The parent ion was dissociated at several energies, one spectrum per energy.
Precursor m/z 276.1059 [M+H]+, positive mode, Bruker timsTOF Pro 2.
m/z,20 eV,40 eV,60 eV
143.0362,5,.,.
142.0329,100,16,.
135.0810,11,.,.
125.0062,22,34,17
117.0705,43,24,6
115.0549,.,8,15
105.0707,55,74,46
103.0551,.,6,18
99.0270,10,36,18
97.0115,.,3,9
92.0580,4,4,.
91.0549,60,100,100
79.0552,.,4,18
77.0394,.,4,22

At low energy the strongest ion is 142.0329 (C6H8NOS+), but at high energy 91.0549 (C7H7+) outgrows it.
Fragments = 142.0329 C6H8NOS+; 135.0810 C9H11O+; 125.0062 C6H5OS+; 117.0705 C9H9+; 115.0549 C9H7+; 105.0707 C8H9+; 103.0551 C8H7+; 99.0270 C5H7S+
Formula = C15H17NO2S
Smiles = Cc1cscc1C(=O)NC(CCO)c1ccccc1
